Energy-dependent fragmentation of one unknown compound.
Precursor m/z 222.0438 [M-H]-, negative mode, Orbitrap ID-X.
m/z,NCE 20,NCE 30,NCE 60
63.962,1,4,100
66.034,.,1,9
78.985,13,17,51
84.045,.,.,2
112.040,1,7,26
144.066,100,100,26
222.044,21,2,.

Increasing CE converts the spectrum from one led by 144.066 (C6H10NO3-) to one led by 63.962 (O2S-).
fragments: 144.066 C6H10NO3-, 112.040 C5H6NO2-, 78.985 CH3O2S-, 63.962 O2S-
formula: C7H13NO5S
smiles: O=S(C)(=O)N1CC(OC)CC1C(=O)O
